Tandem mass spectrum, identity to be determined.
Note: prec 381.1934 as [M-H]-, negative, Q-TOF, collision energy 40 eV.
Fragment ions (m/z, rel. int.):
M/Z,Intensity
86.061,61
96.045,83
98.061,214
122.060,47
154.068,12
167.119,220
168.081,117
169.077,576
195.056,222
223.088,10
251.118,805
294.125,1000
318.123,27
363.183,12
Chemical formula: C21H26N4O3
SMILES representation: CN(C)C(=O)CC1(O)CCCN(C(=O)Nc2ccnc(-c3ccccc3)c2)C1
